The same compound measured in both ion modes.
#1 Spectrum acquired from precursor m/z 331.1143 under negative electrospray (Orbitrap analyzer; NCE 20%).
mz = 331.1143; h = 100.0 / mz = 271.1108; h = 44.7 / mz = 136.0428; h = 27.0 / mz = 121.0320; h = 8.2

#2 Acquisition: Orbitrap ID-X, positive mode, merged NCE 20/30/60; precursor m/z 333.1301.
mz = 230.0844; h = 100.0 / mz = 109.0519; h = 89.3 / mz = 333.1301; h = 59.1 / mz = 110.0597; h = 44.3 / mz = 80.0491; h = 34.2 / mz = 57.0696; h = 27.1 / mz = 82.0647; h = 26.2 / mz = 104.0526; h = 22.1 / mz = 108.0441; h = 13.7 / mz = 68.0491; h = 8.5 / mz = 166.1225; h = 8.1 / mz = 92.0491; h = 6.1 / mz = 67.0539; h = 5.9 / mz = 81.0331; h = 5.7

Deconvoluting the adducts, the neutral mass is 332.1216 from 331.1143 as [M-H]-, 332.1228 from 333.1301 as [M+H]+.
{"formula": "C14H24N2O3S2", "fragments": "from the [M-H]- precursor, 271.1108 C12H19N2O3S-, 136.0428 C4H10NO2S-, 121.0320 C4H9O2S-", "smiles": "CC(C)CS(=O)(=O)NCC(c1ccoc1)N1CCSCC1"}
